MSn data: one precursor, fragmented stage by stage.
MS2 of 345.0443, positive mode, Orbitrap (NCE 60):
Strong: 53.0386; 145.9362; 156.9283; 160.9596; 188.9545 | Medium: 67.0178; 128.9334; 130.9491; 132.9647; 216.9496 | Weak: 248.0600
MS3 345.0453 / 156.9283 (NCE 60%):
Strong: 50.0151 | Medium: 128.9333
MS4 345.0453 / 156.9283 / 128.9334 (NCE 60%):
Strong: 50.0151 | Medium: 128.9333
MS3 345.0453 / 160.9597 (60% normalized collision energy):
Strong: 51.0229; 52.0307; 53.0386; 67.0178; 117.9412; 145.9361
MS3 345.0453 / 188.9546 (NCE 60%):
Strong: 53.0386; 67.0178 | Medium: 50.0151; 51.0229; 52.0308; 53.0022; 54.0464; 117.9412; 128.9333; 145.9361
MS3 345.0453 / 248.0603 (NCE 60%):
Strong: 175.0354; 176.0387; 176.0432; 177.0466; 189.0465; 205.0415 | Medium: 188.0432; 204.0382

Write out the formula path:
C13H18BrN2O4+, minus C8H16N2O3 gives C5H2BrO+, minus CO gives C4H2Br+
C13H18BrN2O4+, minus C8H12N2O3 gives C5H6BrO+
C13H18BrN2O4+, minus C7H12N2O2 gives C6H6BrO2+
Question: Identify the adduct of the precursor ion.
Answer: [M+H]+
Question: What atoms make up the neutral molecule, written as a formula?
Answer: C13H17BrN2O4
Question: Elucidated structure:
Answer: COC(=O)c1cc(Br)oc1CN1CCN(C(C)=O)CC1
